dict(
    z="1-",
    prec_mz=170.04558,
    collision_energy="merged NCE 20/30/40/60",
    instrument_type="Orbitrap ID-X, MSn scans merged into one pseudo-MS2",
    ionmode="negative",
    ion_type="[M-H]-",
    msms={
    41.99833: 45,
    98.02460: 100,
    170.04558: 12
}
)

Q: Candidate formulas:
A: C5H11F2NOS (-0.5 ppm), C7H9NO4 (-1.8 ppm)
Q: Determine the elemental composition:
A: C7H9NO4
Q: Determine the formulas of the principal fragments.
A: 98.02460 C4H4NO2-; 41.99833 CNO-
Q: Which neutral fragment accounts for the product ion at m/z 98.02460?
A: C3H4O2
Q: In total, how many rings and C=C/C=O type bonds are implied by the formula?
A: 4
Q: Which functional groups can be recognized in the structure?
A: carboxylic acid, imide
Q: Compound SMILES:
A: CC(C(=O)O)N1C(=O)CCC1=O
